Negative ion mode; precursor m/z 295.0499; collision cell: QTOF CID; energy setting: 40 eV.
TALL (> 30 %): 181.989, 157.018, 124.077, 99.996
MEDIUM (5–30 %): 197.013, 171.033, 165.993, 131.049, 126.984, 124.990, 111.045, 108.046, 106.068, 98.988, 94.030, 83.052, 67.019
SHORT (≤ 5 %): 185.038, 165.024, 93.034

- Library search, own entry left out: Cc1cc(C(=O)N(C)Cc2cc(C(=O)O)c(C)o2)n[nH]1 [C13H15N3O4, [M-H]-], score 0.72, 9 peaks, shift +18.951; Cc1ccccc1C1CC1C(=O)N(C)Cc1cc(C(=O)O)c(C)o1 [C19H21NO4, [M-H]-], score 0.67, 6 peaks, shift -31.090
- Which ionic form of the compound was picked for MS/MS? [M-H]-
- What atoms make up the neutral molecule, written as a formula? C13H13ClN2O4
- What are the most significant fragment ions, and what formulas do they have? 157.018 C6H6ClN2O-; 124.077 C7H10NO-; 108.046 C6H6NO-; 99.996 C4H3ClN-; 67.019 C4H3O-
- Degree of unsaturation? 8
- SMILES: Cc1oc(CN(C)C(=O)c2cc(Cl)c[nH]2)cc1C(=O)O
